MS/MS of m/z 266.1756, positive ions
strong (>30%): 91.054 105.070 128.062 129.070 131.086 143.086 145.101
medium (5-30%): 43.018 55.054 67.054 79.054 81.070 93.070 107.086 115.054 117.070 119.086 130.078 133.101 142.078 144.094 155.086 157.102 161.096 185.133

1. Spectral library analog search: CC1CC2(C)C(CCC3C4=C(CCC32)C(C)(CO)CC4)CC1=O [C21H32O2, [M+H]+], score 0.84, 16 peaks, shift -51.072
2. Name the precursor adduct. [M+NH4]+
3. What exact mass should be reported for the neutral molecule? 248.1412
4. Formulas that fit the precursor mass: C8H20N6OS (-0.6 ppm), C15H20O3 (+2.1 ppm), C12H21FO4 (-2.5 ppm), C13H22F2S (+3.0 ppm)
5. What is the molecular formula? C15H20O3
6. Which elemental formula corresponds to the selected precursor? C15H24NO3+
7. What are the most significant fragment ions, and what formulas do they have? 143.086 C11H11+, 128.062 C10H8+, 105.070 C8H9+
8. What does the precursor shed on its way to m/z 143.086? C4H13NO3
9. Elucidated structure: C=C1C(=O)OC23C1CCC(C)C2CCC1(C)OC13
10. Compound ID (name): Arteannuin B
11. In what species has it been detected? Artemisia annua, Artemisia carvifolia and 1 more
12. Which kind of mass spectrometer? Orbitrap ID-X
13. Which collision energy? NCE 60
